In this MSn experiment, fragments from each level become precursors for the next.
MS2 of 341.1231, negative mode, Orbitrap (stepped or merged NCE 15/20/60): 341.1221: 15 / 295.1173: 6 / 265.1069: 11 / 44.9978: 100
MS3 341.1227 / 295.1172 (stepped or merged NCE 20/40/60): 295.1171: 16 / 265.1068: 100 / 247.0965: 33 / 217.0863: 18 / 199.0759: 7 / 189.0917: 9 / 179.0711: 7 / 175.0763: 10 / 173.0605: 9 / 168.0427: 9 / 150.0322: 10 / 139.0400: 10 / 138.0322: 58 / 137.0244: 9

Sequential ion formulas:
C16H21O8-, minus CH2O2 gives C15H19O6-
1. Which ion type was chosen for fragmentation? [M+HCOO]-
2. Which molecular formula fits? C15H20O6
3. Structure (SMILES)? C1(O)CC2(C)C3(CO3)C1OC1C=C(C)C(=O)C(O)C12CO
4. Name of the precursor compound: Deoxynivalenol
5. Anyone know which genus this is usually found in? Gibberella
